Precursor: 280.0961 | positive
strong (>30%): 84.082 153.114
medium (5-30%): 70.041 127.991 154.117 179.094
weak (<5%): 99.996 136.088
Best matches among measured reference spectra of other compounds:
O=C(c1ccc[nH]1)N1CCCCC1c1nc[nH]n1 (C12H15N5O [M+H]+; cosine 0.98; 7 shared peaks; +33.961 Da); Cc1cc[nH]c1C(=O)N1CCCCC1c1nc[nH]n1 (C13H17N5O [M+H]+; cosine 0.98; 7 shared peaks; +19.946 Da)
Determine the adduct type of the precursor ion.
[M+H]+
Formula:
C12H14ClN5O
Indicative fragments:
84.082 = tetrahydropyridinium (piperidine type)
Which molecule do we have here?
1-(4-chloro-1H-pyrrole-2-carbonyl)-2-(1H-1,2,4-triazol-3-yl)piperidine
Output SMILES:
C1CCCN(C(=O)c2cc(Cl)c[nH]2)C1c1nc[nH]n1
Instrument:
Bruker timsTOF Pro 2
Collision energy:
stepped 20/40/60 eV
CCS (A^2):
161.4
